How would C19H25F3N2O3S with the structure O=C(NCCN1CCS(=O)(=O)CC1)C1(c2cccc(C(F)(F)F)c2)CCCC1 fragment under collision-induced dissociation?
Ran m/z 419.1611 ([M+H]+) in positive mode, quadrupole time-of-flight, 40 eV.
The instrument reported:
masses <- c(284.127, 213.089, 159.042, 264.120, 162.059, 72.045)
heights <- c(1.00, 0.32, 0.16, 0.07, 0.07, 0.03)
ion <- c("C15H17F3NO+", "C12H12F3+", "C8H6F3+", NA, "C6H12NO2S+", "C3H6NO+")
CCS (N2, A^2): 196.0
